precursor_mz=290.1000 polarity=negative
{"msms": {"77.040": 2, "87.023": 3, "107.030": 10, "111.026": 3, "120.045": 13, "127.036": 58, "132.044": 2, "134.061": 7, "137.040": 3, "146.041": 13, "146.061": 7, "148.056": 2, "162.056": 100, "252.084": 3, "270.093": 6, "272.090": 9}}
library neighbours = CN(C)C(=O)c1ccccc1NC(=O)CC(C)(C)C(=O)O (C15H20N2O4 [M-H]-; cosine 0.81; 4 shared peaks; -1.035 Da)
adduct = [M-H]-
neutral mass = 291.1071
candidate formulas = C16H15F2NO2 (+0.7 ppm), C8H14FN7O4 (-6.4 ppm), C11H18FN3O3S (+6.8 ppm), C6H19ClFN7OS (+9.8 ppm); 34 CHNOPSFCl formulas within 10 ppm
formula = C16H15F2NO2
precursor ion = C16H14F2NO2-
smiles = C(c1ccc(F)cc1F)C(O)CNC(=O)c1ccccc1
instrument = Bruker timsTOF Pro 2
collision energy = stepped 20/40/60 eV
ccs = 178.3
